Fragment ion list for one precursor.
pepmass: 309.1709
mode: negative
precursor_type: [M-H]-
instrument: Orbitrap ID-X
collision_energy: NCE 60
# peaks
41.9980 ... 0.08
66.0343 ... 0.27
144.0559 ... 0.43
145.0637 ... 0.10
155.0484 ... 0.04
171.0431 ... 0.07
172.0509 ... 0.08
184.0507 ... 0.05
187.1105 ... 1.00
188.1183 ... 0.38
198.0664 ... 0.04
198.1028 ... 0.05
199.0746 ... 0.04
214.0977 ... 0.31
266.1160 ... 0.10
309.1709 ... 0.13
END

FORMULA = C18H22N4O
SMILES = CC(C)Cc1nc2ccc(NC(=O)C(C)n3cccc3)cc2[nH]1
